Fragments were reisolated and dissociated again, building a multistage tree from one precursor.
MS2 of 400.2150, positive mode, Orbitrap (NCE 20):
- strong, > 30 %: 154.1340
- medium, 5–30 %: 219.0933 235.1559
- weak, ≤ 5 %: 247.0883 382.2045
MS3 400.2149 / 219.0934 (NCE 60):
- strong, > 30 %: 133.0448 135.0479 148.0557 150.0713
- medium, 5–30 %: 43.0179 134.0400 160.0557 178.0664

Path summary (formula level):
C21H27FN5O2+, minus C9H15N3O gives C12H12FN2O+
{"adduct": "[M+H]+", "formula": "C21H26FN5O2", "smiles": "CC(=O)NC(Cc1c[nH]c2cc(F)ccc12)C(=O)Nc1cc(CC(C)(C)C)[nH]n1"}
